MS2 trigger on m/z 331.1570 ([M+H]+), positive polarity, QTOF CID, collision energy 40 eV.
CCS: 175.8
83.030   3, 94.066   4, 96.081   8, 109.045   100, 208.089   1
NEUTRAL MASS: 330.1492
FORMULA: C17H19FN4O2
FRAGMENTS: 109.045 C7H6F+, 96.081 C6H10N+, 94.066 C6H8N+
SMILES: O=C(Cc1noc(C23CCC2CNC3)n1)NCc1ccccc1F
